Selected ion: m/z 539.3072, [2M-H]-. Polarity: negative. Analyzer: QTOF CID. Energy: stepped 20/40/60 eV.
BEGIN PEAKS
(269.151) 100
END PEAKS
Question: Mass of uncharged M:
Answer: 270.1580
Question: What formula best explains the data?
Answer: C13H22N2O4
